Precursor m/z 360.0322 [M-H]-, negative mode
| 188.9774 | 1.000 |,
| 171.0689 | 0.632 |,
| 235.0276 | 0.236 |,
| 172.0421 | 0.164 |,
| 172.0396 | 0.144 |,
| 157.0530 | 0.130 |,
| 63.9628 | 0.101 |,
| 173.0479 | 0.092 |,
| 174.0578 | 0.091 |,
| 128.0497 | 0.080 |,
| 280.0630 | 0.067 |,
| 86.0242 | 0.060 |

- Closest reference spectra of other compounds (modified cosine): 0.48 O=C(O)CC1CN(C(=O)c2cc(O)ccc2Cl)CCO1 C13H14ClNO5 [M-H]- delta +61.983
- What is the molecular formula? C14H16ClNO6S
- Which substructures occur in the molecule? carboxylic acid; amide; sulfone; benzene ring; morpholine; aryl chloride
- Identify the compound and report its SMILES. CS(=O)(=O)c1ccc(Cl)c(C(=O)N2CCOC(CC(=O)O)C2)c1
- Instrument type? Bruker timsTOF Pro 2
- Energy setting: 40 eV
- CCS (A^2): 175.0
